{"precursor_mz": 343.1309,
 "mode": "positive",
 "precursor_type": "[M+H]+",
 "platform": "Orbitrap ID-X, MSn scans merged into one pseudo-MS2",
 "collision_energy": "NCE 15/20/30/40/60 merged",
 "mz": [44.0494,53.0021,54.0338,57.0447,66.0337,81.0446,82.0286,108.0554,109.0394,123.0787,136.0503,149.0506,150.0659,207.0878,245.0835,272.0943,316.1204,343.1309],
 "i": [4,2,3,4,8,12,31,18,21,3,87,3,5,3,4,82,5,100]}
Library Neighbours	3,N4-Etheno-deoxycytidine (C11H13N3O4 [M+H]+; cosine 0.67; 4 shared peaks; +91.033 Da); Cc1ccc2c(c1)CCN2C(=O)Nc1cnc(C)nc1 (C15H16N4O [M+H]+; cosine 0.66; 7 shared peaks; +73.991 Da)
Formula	C16H15FN6O2
Fragments	272.0943 C13H11FN5O+; 108.0554 C5H6N3+; 82.0286 C4H4NO+
Smiles	CNC(=O)CN(C)c1ncncc1-c1nc(-c2ccccc2F)no1
